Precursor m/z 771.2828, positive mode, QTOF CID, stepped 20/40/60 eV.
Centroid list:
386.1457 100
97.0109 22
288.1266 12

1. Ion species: [2M+H]+
2. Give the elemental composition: C19H20FN5OS
3. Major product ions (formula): 97.0109 C5H5S+
4. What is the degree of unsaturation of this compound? 12
5. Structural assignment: Cc1nc(C(=O)N2CCN(Cc3cccs3)CC2)nn1-c1ccc(F)cc1
